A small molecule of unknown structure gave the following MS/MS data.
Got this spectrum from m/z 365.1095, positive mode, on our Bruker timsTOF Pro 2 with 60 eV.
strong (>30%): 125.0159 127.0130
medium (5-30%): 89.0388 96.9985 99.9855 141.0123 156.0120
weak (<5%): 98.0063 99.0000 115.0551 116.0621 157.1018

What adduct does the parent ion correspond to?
[M+H]+
What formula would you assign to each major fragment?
156.0120 C6H6NO2S+; 141.0123 C5H5N2OS+; 125.0159 C7H6Cl+; 96.9985 C4H3NS+; 89.0388 C7H5+
Characteristic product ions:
125.0159 = chlorobenzyl
Formula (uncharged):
C18H21ClN2O2S
Q: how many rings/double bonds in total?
9
Inferred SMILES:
C1CCC(CNC(=O)c2csc(COC)n2)(c2ccc(Cl)cc2)C1
What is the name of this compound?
N-{[1-(4-chlorophenyl)cyclopentyl]methyl}-2-(methoxymethyl)-1,3-thiazole-4-carboxamide
